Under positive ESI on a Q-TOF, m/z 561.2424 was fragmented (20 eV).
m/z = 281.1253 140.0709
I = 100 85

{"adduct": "[2M+H]+", "neutral_mass": "280.1172", "formula": "C12H16N4O4", "fragments": "140.0709 C7H10NO2+", "smiles": "O=C(O)Cn1cc(NC(=O)CN2CCCCC2=O)cn1"}
